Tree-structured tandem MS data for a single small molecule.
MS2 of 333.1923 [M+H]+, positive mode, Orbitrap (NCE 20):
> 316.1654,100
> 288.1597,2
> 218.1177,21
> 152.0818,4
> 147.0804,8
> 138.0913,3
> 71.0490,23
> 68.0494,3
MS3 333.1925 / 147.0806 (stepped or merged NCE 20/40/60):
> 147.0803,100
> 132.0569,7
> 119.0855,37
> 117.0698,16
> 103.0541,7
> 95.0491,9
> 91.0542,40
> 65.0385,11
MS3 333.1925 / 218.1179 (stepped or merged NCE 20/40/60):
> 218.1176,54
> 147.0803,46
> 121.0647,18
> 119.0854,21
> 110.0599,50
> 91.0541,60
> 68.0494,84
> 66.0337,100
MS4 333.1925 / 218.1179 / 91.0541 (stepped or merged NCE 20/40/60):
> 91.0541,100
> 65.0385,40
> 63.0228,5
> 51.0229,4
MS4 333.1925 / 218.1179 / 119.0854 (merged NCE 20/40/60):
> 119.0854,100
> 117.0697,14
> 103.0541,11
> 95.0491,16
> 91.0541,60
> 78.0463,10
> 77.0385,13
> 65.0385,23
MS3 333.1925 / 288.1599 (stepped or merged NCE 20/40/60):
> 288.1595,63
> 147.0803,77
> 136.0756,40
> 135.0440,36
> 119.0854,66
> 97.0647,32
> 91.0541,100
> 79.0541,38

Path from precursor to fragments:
C17H25N4O3+, minus C7H14N4O2 gives C10H11O+
{"formula": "C17H24N4O3", "smiles": "Cc1ccccc1OCC(O)Cn1cc(C(N)C2CCCO2)nn1"}
